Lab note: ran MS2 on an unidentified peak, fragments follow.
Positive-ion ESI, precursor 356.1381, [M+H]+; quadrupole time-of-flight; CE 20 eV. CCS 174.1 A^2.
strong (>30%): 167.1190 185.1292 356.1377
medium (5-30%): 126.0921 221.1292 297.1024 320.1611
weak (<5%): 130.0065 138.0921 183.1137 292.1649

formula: C16H22ClN3O4
smiles: CNC(=O)C12CCOCC1CN(C(=O)CCc1c(C)noc1Cl)C2
